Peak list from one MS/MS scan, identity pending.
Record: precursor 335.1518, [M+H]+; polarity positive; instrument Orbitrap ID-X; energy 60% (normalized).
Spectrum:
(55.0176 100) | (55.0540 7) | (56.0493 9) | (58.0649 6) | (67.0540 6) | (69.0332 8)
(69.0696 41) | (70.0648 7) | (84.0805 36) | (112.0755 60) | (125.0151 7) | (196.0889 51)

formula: C18H23ClN2O2
smiles: C1(=O)CCC(C)(C(=O)N2CCC(c3cccc(Cl)c3)CC2)CN1
